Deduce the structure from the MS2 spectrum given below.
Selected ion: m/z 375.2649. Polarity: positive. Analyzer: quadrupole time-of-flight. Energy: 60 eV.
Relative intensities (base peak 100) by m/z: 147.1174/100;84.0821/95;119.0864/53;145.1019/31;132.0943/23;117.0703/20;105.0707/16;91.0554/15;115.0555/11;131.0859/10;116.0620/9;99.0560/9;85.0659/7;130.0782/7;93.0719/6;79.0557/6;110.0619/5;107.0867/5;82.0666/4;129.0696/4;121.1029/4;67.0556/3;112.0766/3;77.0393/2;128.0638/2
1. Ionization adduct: [M+H]+
2. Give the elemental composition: C22H34N2O3
3. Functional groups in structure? urea; benzene ring; piperidine
4. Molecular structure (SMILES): Cc1cc(C)c(CCNC(=O)N2CCC(OCC3CCCO3)CC2)c(C)c1
5. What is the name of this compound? 4-[(oxolan-2-yl)methoxy]-N-[2-(2,4,6-trimethylphenyl)ethyl]piperidine-1-carboxamide
